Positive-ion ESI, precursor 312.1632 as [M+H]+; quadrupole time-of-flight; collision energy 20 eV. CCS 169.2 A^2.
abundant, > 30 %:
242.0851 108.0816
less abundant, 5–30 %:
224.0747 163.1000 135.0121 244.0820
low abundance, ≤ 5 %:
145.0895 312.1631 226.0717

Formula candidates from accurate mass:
C16H25NO3S (+1.3 ppm), C13H26FNO4S (-2.4 ppm), C15H28Cl2FN (-7.6 ppm); 25 CHNOPSFCl formulas within 10 ppm
Chemical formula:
C16H25NO3S
Functional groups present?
amide; sulfone; benzene ring
Proposed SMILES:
CCC(CC)N(C(=O)C(C)S(C)(=O)=O)c1cccc(C)c1
